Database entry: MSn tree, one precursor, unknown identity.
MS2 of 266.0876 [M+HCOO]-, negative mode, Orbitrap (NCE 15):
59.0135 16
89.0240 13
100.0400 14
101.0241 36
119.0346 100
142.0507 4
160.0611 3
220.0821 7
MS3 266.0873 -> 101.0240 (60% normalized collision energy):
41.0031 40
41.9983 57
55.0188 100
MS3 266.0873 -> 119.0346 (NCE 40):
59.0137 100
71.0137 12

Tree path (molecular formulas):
C9H16NO8- -(C5H11NO5)-> C4H5O3-
C9H16NO8- -(C5H9NO4)-> C4H7O4-
formula: C8H15NO6
class: Carbohydrates and carbohydrate conjugates
np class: Carbohydrates / Aminosugars and aminoglycosides / Aminosugars
smiles: CC(=O)NC1C(O)OC(CO)C(O)C1O
reported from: Homo sapiens, Escherichia coli, among others
